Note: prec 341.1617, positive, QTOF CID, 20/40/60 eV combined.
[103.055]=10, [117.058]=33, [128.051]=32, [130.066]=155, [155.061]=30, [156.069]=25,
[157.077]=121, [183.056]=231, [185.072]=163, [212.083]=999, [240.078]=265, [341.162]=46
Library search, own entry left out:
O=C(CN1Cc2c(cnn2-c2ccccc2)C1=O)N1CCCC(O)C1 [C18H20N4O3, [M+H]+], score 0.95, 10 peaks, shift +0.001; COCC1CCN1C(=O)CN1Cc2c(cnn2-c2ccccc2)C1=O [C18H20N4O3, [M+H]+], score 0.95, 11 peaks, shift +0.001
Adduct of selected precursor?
[M+H]+
Anyone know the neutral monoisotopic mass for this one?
340.1535
Which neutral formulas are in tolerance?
C11H26ClN6O2P (+0.3 ppm), C18H20N4O3 (+2.6 ppm), C16H17FN8 (-4.7 ppm), C12H21N8O2P (+5.6 ppm), C13H20F4N4O2 (+6.4 ppm); 48 CHNOPSFCl formulas within 10 ppm
Predicted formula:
C18H20N4O3
Structure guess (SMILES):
C1(NC(=O)CN2Cc3c(cnn3-c3ccccc3)C2=O)CC(CO)C1
